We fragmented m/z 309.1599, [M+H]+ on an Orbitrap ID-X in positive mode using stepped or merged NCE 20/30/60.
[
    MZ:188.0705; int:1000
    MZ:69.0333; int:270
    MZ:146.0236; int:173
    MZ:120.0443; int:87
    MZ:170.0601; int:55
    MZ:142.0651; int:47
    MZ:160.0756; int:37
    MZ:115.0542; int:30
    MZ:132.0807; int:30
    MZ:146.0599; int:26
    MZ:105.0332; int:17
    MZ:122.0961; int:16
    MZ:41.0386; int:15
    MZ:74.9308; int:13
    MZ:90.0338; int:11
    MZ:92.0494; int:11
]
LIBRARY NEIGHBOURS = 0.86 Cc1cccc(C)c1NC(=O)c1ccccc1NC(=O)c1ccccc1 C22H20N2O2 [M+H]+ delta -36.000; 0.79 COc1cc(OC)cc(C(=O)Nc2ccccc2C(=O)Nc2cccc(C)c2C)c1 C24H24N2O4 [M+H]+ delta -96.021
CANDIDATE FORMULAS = C19H20N2O2 (+0.5 ppm), C11H24N4O4S (+2.6 ppm), C13H26Cl2N4 (-2.7 ppm), C16H21FN2O3 (-3.2 ppm), C14H20F4N2O (+4.7 ppm); 14 CHNOPSFCl formulas within 5 ppm
FORMULA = C19H20N2O2
SMILES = Cc1ccc(NC(=O)c2ccccc2NC(=O)C2CC2)cc1C
